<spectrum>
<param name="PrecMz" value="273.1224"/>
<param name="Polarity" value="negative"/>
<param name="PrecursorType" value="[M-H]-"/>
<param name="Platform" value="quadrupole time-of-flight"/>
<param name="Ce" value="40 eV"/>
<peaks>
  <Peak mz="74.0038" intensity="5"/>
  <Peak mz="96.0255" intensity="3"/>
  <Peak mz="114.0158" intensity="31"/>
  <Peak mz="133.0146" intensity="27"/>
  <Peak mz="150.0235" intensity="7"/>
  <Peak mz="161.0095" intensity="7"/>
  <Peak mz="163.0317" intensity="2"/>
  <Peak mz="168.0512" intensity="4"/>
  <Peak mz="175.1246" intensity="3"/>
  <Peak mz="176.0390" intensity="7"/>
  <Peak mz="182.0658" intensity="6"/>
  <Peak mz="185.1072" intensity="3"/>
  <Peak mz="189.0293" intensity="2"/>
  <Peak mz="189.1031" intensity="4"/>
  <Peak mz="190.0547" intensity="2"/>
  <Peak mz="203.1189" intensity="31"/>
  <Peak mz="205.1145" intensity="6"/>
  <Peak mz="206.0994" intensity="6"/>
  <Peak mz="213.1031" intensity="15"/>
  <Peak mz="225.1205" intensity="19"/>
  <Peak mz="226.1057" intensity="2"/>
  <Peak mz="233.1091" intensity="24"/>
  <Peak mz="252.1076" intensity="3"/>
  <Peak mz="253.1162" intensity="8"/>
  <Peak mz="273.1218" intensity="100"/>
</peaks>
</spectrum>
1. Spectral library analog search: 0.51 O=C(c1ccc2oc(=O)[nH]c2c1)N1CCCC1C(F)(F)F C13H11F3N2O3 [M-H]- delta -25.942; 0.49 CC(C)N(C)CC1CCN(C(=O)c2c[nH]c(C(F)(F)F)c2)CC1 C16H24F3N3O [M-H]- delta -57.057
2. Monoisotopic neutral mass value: 274.1293
3. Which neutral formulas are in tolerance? C13H17F3N2O (+1.4 ppm), C7H19FN4O6 (+3.0 ppm), C8H20F2N4O2S (+7.9 ppm); 19 CHNOPSFCl formulas within 10 ppm
4. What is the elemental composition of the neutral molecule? C13H17F3N2O
5. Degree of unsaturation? 5
6. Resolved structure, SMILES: CC1CCCCN(C(=O)c2c[nH]c(C(F)(F)F)c2)C1
